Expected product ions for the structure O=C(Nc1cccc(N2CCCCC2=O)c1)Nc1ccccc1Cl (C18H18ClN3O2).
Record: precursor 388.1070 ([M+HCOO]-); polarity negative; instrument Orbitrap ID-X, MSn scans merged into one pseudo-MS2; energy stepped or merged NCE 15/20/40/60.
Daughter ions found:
126.0110 999 C6H5ClN-
90.0345 228 C6H4N-
342.1005 205 C18H17ClN3O2-
189.1025 119 C11H13N2O-
133.0761 97
50.0033 29 C3N-
159.0557 26 C9H7N2O-
